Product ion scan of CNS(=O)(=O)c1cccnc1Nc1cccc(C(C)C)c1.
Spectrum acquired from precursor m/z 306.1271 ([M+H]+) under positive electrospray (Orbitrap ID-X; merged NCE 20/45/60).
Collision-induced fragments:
intense [above 30% of base peak]	306.1268 [C15H20N3O2S+],169.0759 [C11H9N2+]
moderate [5-30%]	233.0376 [C11H9N2O2S+],168.0683 [C11H8N2+],215.0272 [C11H7N2OS+],211.0866,227.1177,185.0708,195.0917 [C13H11N2+],226.1099,187.0325 [C10H7N2S+],275.0847 [C14H15N2O2S+]
faint [below 5%]	196.0992 [C13H12N2+],184.0631,211.1229 [C14H15N2+],258.0817 [C14H14N2OS+],43.0542 [C3H7+],115.0543 [C9H7+],41.0385 [C3H5+]
